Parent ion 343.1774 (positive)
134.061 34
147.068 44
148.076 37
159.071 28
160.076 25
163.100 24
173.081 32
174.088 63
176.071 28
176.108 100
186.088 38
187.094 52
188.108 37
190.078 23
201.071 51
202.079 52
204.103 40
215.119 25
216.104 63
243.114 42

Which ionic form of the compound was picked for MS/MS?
[M+H]+
Formula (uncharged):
C18H22N4O3
The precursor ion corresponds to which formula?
C18H23N4O3+
Propose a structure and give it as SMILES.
Cc1ccc2c(c1)N(C(=O)c1cn(CC3(C)COC3)nn1)CC(C)O2
Assigned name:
2,6-dimethyl-4-{1-[(3-methyloxetan-3-yl)methyl]-1H-1,2,3-triazole-4-carbonyl}-3,4-dihydro-2H-1,4-benzoxazine
Which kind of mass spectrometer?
Bruker timsTOF Pro 2
Collision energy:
40 eV
Collision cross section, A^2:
179.1
